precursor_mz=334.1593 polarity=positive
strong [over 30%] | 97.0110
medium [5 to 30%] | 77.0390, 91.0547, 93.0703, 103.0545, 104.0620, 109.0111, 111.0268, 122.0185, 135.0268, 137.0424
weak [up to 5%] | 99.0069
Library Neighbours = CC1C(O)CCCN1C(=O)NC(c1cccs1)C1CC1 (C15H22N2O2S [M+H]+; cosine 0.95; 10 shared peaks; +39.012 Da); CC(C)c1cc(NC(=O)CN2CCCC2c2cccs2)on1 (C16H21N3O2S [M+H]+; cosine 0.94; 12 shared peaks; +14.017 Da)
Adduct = [M+H]+
Candidate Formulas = C17H23N3O2S (+2.8 ppm), C14H22ClF2N5 (-3.5 ppm), C9H19F4N7O2 (-4.8 ppm), C10H26ClFN5O2P (+7.1 ppm); 47 CHNOPSFCl formulas within 10 ppm
Formula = C17H23N3O2S
Precursor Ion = C17H24N3O2S+
Fragments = 137.0424 C8H9S+; 135.0268 C8H7S+; 122.0185 C7H6S+; 111.0268 C6H7S+; 109.0111 C6H5S+; 97.0110 C5H5S+
Rdbe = 8
Smiles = CC(C)(C)c1cc(NC(=O)CN2CCCC2c2cccs2)on1
Instrument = Bruker timsTOF Pro 2
Collision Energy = 60 eV
Ccs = 186.4
